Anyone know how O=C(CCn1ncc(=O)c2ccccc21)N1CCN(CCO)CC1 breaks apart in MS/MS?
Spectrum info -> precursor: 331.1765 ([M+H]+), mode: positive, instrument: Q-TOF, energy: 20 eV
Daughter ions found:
Large, over 30% at m/z 185.130 [C9H17N2O2+] 201.065 [C11H9N2O2+] 201.069 331.179 [C17H23N4O3+].
Medium, 5 to 30% at m/z 132.043 159.053 159.056 [C9H7N2O+] 313.162.
Small, up to 5% at m/z 84.067 [C4H8N2+] 131.120 [C6H15N2O+] 143.092.
